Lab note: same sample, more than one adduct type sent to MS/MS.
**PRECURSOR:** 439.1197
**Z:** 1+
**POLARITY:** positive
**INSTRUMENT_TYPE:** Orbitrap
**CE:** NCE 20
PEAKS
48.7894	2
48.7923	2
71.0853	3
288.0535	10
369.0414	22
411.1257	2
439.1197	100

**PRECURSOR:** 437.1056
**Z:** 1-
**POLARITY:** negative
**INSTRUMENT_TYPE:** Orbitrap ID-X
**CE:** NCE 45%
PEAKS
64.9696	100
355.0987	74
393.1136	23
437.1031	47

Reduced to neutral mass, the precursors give 438.1124 from 439.1197 as [M+H]+; 438.1129 from 437.1056 as [M-H]-.
- What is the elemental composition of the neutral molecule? C19H23ClN4O4S
- Which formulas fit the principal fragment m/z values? from the [M+H]+ precursor, 369.0414 C14H14ClN4O4S+; 288.0535 C14H11ClN3O2+
- Structure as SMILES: Cc1nn2c(c1-c1ccc(Cl)c(S(=O)(=O)NCCC(C)C)c1)NC(=O)CCC2=O
